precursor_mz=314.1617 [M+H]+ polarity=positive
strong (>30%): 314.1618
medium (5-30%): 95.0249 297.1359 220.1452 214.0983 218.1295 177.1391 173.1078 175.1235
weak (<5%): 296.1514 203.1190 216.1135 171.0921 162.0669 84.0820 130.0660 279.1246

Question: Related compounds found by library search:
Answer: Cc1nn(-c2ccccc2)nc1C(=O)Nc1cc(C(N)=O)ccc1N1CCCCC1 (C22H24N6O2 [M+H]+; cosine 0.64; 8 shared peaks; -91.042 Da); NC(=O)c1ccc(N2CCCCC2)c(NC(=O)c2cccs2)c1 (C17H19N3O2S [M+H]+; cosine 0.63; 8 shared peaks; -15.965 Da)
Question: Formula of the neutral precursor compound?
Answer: C16H19N5O2
Question: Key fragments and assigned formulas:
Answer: 297.1359 C16H17N4O2+, 220.1452 C12H18N3O+, 218.1295 C12H16N3O+, 214.0983 C12H12N3O+, 177.1391 C11H17N2+, 175.1235 C11H15N2+, 173.1078 C11H13N2+, 95.0249 C4H3N2O+
Question: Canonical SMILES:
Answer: NC(=O)c1ccc(N2CCCCC2)c(NC(=O)c2cc[nH]n2)c1
Question: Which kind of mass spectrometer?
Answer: Bruker timsTOF Pro 2
Question: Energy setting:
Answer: 20/40/60 eV combined
Question: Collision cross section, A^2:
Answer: 176.0
